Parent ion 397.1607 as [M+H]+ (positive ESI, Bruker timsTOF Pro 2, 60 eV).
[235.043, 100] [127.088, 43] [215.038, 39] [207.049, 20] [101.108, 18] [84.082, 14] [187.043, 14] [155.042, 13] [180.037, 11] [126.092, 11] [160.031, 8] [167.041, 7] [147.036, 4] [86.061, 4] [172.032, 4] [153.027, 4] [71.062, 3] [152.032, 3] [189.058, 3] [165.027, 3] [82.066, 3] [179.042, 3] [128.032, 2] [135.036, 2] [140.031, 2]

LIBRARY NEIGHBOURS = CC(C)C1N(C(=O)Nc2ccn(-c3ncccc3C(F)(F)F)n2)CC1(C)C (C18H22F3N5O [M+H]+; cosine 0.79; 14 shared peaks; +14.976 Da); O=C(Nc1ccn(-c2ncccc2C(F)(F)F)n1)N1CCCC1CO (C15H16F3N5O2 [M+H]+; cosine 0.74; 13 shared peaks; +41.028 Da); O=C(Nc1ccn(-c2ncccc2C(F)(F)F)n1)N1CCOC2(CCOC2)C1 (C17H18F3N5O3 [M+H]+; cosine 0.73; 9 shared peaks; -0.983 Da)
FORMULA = C17H19F3N6O2
NAME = 4-acetyl-2-methyl-N-{1-[3-(trifluoromethyl)pyridin-2-yl]-1H-pyrazol-3-yl}piperazine-1-carboxamide
SMILES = n1(-c2ncccc2C(F)(F)F)ccc(NC(=O)N2CCN(C(C)=O)CC2C)n1
